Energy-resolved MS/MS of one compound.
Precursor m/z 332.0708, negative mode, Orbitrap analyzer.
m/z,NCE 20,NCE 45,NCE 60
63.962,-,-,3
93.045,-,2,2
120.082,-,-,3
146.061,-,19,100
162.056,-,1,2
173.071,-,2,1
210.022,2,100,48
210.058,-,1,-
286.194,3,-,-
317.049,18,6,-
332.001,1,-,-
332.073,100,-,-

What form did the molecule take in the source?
[M-H]-
Determine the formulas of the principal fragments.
210.022 C9H8NO3S-; 146.061 C9H8NO-
Proposed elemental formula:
C15H15N3O4S
Identify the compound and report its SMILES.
COc1ccc(NS(=O)(=O)c2ccc3c(c2)CC(=O)N3C)cn1
